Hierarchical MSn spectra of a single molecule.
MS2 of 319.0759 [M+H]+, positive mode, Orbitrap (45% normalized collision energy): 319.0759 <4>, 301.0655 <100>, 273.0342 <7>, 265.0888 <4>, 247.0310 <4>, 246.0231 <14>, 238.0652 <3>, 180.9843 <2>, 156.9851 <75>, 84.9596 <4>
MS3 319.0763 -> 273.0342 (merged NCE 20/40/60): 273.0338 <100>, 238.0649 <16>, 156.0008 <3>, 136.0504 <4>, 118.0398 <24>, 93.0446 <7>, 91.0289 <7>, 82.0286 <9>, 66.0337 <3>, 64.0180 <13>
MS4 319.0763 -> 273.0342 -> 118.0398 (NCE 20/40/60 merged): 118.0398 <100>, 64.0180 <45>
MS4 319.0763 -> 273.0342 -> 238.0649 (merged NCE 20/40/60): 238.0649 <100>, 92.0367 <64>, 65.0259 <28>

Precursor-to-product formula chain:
C15H13ClFN4O+ -(C2H6O)-> C13H7ClFN4+ -(C7H3ClFN)-> C6H4N3+
C15H13ClFN4O+ -(C2H6O)-> C13H7ClFN4+ -(Cl)-> C13H7FN4+
{"formula": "C15H12ClFN4O", "smiles": "CCc1nc2c(NC(=O)c3ccc(F)c(Cl)c3)cccn2n1", "name": "3-CHLORO-N-{2-ETHYL-[1,2,4]TRIAZOLO[1,5-A]PYRIDIN-8-YL}-4-FLUOROBENZAMIDE"}
